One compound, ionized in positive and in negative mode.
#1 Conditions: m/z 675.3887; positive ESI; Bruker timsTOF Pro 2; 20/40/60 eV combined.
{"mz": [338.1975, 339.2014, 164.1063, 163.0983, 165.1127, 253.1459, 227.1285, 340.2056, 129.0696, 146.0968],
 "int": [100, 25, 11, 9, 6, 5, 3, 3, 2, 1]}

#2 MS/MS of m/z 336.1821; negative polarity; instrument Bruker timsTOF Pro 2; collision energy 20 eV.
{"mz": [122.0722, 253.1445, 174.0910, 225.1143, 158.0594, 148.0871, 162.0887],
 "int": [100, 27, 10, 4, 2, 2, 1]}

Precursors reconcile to 337.1907 from 675.3887 as [2M+H]+; 337.1894 from 336.1821 as [M-H]-.
What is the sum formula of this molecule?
C19H23N5O
Main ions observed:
from the [M-H]- precursor, 253.1445 C15H17N4-; 225.1143 C13H13N4-; 174.0910 C11H12NO-; 122.0722 C6H8N3-
Proposed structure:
O=C(NC1CC1)C(c1ccccc1)N1CCn2c(nnc2C2CC2)C1
State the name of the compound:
N-cyclopropyl-2-{3-cyclopropyl-5H,6H,7H,8H-[1,2,4]triazolo[4,3-a]pyrazin-7-yl}-2-phenylacetamide
